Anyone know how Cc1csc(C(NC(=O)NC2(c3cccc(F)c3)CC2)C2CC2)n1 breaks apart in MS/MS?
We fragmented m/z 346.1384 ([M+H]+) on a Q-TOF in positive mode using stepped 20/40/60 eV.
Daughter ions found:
HIGH [above 30% of base peak]: 152.0535
MID [5-30%]: 137.0299; 150.0379; 154.0499; 169.0800
LOW [below 5%]: 112.0218; 195.0595; 346.1382
